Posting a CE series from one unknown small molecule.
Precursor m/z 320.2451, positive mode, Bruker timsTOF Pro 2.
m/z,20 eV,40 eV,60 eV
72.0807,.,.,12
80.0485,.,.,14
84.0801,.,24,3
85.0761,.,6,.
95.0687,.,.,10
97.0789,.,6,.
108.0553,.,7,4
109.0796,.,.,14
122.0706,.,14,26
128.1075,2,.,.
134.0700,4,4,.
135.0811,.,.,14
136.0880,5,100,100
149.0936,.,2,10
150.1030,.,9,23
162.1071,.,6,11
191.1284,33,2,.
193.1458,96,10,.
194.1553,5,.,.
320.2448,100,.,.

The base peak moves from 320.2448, C17H30N5O+, at the lowest energy to 136.0880, C7H10N3+, at the highest.
- State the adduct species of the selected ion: [M+H]+
- Peak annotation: 193.1458 C10H17N4+; 191.1284 C10H15N4+; 150.1030 C8H12N3+; 136.0880 C7H10N3+; 122.0706 C6H8N3+; 84.0801 C5H10N+; 80.0485 C5H6N+; 72.0807 C4H10N+
- So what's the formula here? C17H29N5O
- Compound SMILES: CC1CN(Cc2cnc(N3CCN(C)CC3)nc2)C(C)(C)CO1
